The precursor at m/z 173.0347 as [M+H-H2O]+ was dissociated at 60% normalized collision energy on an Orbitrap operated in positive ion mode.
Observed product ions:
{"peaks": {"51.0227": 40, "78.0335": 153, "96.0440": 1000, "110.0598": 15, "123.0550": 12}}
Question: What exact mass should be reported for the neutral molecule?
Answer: 190.0378
Question: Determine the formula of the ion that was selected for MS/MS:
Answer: C9H5N2O2+
Question: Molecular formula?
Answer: C9H6N2O3
Question: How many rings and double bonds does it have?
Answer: 8
Question: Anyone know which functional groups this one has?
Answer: carboxylic acid; pyridine; pyrimidine
Question: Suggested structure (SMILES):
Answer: O=C(O)c1cnc2ccccn2c1=O
